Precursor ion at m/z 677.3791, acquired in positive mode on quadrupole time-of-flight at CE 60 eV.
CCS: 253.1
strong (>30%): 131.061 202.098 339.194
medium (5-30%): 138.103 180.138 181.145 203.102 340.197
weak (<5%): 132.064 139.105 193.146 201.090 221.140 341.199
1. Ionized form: [2M+H]+
2. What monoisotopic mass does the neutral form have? 338.1855
3. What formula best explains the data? C18H22N6O
4. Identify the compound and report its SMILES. CC(C)c1nnc2n1CCN(C(=O)Cn1ncc3ccccc31)C2C
